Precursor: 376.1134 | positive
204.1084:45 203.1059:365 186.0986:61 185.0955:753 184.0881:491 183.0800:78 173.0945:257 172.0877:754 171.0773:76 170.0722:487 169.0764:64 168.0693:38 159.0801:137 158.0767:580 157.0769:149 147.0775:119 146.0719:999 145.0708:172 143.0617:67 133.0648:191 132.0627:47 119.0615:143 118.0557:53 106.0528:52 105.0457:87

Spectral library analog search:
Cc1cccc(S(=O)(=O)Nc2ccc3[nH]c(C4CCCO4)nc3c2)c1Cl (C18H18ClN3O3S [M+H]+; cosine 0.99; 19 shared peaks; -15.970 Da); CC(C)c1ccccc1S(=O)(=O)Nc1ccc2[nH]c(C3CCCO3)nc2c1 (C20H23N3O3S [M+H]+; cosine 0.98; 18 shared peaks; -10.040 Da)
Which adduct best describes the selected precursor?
[M+H]+
Candidate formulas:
C11H18FN9OS2 (+0.4 ppm), C18H18FN3O3S (+2.2 ppm), C17H20ClF2NO4 (+3.3 ppm), C16H15F2N7S (-4.4 ppm), C15H16F3N3O5 (+5.1 ppm); 121 CHNOPSFCl formulas within 10 ppm
Identify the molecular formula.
C18H18FN3O3S
Which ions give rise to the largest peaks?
169.0764 C11H9N2+
From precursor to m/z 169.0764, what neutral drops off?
C7H10FNO3S
Tentative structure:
C1CCOC1c1nc2cc(NS(=O)(=O)c3cccc(C)c3F)ccc2[nH]1
Instrument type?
Bruker timsTOF Pro 2
Collision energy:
60 eV
Collision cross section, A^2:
191.8
